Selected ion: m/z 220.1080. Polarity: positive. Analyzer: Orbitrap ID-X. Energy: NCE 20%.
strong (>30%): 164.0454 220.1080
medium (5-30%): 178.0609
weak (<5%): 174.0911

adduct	[M+H]+
candidate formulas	C11H13N3O2 (-0.2 ppm), C6H14ClN7 (+3.7 ppm)
formula	C11H13N3O2
smiles	C(=O)(O)c1cnc2c(cnn2C(C)CC)c1
